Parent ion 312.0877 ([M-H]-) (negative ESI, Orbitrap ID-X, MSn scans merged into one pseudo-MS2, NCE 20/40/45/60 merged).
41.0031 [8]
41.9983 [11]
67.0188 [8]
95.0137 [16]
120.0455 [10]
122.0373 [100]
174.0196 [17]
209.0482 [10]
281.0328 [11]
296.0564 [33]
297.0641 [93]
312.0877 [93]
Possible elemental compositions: C17H15NO5 (-0.1 ppm), C13H11F4N5 (-0.3 ppm), C12H18F3NO3S (-3.1 ppm), C11H16N5O4P (+3.1 ppm), C10H12F5N5O (-3.9 ppm); 25 CHNOPSFCl formulas within 5 ppm. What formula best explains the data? C17H15NO5. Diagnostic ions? 41.9983 = cyanate. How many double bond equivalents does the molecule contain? 11. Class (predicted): Organoheterocyclic compounds > Isocoumarans. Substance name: 3,5-dimethoxy-N-(1-oxo-1,3-dihydro-2-benzofuran-5-yl)benzamide. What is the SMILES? C1OC(=O)c2ccc(NC(=O)c3cc(OC)cc(OC)c3)cc21.
